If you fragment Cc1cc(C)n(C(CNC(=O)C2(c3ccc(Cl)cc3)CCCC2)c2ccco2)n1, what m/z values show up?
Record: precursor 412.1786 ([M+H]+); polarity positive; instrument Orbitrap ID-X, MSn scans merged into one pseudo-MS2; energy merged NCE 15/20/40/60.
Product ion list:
{"msms": {"412.178": [8, "C23H27ClN3O2+"],"316.110": [55, "C18H19ClNO2+"],"179.062": [89, "C11H12Cl+"],"125.015": [100, "C7H6Cl+"],"110.060": [6, "C6H8NO+"],"99.000": 3,"97.076": [2, "C5H9N2+"],"90.046": [2, "C7H6+"],"89.038": [7, "C7H5+"],"67.054": [9, "C5H7+"],"63.023": [3, "C5H3+"]}}
